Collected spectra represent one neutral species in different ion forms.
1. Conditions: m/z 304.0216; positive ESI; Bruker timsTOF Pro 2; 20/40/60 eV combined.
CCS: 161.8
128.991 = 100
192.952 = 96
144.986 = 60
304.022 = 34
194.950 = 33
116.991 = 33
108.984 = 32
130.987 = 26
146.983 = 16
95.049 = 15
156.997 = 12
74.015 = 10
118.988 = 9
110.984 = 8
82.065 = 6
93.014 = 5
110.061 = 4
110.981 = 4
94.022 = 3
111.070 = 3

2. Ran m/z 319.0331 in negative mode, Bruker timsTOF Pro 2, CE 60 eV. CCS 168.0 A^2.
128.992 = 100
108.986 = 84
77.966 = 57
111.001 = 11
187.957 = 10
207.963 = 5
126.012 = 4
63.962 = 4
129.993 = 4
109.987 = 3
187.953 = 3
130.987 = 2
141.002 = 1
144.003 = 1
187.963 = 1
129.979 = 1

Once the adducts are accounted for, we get 320.0409 from 304.0216 as [M+H-NH3]+; 320.0404 from 319.0331 as [M-H]-.
Which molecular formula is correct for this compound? C12H14ClFN2O3S. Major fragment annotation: from the [M+H-NH3]+ precursor, 192.952 C6H3ClFO2S+; 156.997 C6H5O3S+; 128.991 C6H3ClF+; 108.984 C6H2Cl+; 95.049 C6H7O+. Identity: 2-{1-[(4-chloro-2-fluorobenzenesulfonamido)methyl]cyclopropyl}acetamide. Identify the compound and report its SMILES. NC(=O)CC1(CNS(=O)(=O)c2ccc(Cl)cc2F)CC1.
